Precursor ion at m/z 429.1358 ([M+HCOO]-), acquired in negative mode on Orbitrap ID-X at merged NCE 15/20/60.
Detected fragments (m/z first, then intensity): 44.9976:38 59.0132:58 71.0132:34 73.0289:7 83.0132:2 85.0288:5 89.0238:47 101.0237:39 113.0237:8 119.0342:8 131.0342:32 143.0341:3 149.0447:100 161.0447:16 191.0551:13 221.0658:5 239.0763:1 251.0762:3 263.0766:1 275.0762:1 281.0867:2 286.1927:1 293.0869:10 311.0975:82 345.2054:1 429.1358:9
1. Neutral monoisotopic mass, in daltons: 384.1380
2. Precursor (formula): C14H25N2O13-
3. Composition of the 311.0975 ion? C11H19O10-
4. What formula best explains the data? C13H24N2O11
5. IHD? 3
6. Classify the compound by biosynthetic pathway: Alkaloids; Pseudoalkaloids; Azo and Azoxy alkaloids
7. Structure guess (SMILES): C[N+]([O-])=NCOC1OC(COC2OCC(O)C(O)C2O)C(O)C(O)C1O
8. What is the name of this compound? Macrozamin
9. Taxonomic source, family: Zamiaceae
